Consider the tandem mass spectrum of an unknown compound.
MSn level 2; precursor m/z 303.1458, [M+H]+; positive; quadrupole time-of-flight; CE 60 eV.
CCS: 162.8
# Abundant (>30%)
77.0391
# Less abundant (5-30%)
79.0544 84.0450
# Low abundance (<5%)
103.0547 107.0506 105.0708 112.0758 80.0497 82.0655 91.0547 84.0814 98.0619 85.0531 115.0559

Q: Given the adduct [M+H]+, what is the neutral mass? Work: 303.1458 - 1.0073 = 302.1385 Da.
A 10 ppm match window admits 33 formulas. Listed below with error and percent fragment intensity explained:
C12H19FN4O4 -1.7 ppm, 100%
C15H18N4O3 +2.1 ppm, 100%
C13H23N2O4P -3.4 ppm, 99%
C9H19N8O2P +5.5 ppm, 100%
C10H16F2N8O -9.9 ppm, 100%
Result: C15H18N4O3 (+2.1 ppm, RDBE 9). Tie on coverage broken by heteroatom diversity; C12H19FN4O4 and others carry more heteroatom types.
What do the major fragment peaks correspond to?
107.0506 C7H7O+, loss of C8H12N4O2
84.0450 C4H6NO+, loss of C11H13N3O2
79.0544 C6H7+, loss of C9H12N4O3
77.0391 C6H5+, loss of C9H14N4O3; phenyl
Here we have 2-phenoxy-1-{2-[(1H-1,2,3-triazol-1-yl)methyl]morpholin-4-yl}ethan-1-one, C15H18N4O3, whose SMILES is O=C(COc1ccccc1)N1CCOC(Cn2ccnn2)C1.
